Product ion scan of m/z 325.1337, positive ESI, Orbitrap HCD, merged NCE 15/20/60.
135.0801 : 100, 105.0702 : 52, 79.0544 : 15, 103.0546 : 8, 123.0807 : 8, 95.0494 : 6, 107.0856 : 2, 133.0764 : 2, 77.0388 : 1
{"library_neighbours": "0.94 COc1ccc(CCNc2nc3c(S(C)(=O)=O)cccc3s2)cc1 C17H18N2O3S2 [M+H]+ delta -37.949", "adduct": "[M+H]+", "neutral_mass": "324.1256", "formula": "C14H20N4O3S", "precursor_ion": "C14H21N4O3S+", "fragments": "105.0702 C8H9+, 103.0546 C8H7+, 79.0544 C6H7+", "smiles": "COc1ccc(C)cc1Cn1nnc(C(C)(C)S(C)(=O)=O)n1"}
